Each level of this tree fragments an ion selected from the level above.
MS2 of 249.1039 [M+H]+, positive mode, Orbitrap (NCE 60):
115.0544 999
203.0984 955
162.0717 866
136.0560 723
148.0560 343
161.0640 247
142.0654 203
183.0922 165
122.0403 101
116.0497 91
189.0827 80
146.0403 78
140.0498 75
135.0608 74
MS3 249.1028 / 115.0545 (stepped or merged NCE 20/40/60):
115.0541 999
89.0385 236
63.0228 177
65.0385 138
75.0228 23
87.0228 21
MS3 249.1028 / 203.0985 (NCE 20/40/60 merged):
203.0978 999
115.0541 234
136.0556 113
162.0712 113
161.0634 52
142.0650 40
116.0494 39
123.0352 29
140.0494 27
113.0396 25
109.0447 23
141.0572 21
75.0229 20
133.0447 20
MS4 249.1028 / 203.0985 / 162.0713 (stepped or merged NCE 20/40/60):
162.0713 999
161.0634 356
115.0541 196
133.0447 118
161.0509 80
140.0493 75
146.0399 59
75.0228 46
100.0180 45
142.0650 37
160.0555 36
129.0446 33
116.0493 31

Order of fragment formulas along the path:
C13H14FN2O2+, minus CH2O2 gives C12H12FN2+, minus C2H3N gives C10H9FN+
{"formula": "C13H13FN2O2", "name": "2-[1-(2-fluorophenyl)-3,5-dimethyl-1H-pyrazol-4-yl]acetic acid", "smiles": "Cc1nn(-c2ccccc2F)c(C)c1CC(=O)O"}
